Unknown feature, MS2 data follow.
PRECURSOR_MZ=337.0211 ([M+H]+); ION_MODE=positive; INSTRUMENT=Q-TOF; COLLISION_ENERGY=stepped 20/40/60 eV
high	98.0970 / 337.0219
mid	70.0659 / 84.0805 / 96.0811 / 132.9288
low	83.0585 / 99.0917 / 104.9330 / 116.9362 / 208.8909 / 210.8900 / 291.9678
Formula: C11H17BrN2O3S
Smiles: CN1CCCC(N(C)S(=O)(=O)c2ccc(Br)o2)C1
